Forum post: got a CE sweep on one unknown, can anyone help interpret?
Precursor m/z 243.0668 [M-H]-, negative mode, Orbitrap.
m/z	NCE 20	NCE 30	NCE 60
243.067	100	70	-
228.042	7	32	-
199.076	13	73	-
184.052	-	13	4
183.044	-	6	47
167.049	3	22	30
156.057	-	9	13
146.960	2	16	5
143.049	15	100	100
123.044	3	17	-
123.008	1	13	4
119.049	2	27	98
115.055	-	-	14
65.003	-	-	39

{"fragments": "228.042 C13H8O4-; 199.076 C13H11O2-; 184.052 C12H8O2-; 183.044 C12H7O2-; 167.049 C12H7O-; 123.044 C7H7O2-; 123.008 C6H3O3-; 119.049 C8H7O-", "formula": "C14H12O4", "class": "Kavalactones", "np_class": "Shikimates and Phenylpropanoids > Styrylpyrones", "name": "6-[2-(4-Hydroxyphenyl)ethenyl]-4-methoxypyran-2-one", "smiles": "COc1cc(C=Cc2ccc(O)cc2)oc(=O)c1"}
